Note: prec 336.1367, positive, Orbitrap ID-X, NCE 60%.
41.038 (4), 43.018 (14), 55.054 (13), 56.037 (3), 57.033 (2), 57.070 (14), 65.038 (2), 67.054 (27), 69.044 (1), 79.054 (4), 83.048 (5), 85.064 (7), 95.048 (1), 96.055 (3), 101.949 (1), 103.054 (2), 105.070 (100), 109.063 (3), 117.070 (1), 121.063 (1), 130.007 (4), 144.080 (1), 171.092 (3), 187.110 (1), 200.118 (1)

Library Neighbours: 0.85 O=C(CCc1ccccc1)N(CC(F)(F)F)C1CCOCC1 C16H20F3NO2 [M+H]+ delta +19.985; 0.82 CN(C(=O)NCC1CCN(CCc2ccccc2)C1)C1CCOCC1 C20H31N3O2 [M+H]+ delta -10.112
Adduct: [M+H]+
Formula: C16H21N3O3S
Precursor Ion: C16H22N3O3S+
Rdbe: 8
Smiles: Cc1cccc(CS(=O)(=O)Nc2cnn(C3CCOCC3)c2)c1
